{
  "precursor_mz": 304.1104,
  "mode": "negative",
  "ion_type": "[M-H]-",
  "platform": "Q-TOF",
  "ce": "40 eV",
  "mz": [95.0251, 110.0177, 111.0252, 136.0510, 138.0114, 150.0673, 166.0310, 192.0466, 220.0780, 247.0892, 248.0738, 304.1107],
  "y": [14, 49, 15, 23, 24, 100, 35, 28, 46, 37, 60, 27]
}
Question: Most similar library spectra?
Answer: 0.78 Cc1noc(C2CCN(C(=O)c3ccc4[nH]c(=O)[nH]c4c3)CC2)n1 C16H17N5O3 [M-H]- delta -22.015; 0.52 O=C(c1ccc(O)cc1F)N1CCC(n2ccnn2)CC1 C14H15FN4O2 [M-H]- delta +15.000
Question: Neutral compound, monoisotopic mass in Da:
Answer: 305.1176
Question: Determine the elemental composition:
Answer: C15H16FN3O3
Question: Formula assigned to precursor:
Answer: C15H15FN3O3-
Question: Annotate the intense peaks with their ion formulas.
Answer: 220.0780 C12H11FNO2-; 192.0466 C10H7FNO2-; 166.0310 C8H5FNO2-; 150.0673 C7H8N3O-; 136.0510 C6H6N3O-
Question: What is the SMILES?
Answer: Cc1noc(C2CCN(C(=O)c3ccc(O)cc3F)CC2)n1
